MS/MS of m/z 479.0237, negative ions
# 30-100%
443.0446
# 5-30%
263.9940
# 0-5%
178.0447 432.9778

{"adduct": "[M+Cl]-", "formula": "C17H15F3N4O3S2", "smiles": "Cc1nnc2sc(C(=O)NCc3ccc(S(=O)(=O)C(F)(F)F)cc3)c(N)c2c1C", "instrument": "Orbitrap ID-X", "collision_energy": "NCE 20%"}
